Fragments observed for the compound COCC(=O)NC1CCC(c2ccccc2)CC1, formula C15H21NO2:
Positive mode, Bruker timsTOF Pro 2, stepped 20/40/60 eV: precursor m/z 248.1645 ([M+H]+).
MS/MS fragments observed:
[
91.0548; 1000 "C7H7+"
248.1656; 234 "C15H22NO2+"
90.0554; 232 "C3H8NO2+"
117.0708; 107 "C9H9+"
159.1175; 76 "C12H15+"
81.0703; 66 "C6H9+"
115.0547; 56 "C9H7+"
79.0545; 28 "C6H7+"
]
